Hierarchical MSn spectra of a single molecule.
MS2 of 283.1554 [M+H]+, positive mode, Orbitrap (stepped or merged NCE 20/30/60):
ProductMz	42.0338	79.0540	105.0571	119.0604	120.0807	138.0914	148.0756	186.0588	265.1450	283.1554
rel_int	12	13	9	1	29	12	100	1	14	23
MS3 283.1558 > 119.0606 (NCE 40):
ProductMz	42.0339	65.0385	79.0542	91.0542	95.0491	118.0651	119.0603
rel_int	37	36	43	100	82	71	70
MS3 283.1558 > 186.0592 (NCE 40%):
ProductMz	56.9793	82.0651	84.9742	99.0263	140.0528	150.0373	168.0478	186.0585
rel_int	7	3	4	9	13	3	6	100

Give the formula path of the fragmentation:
C16H19N4O+ -(C9H12N2O)-> C7H7N2+
formula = C16H18N4O
smiles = CN(C)c1cccc(C(=O)Nc2nccnc2C2CC2)c1
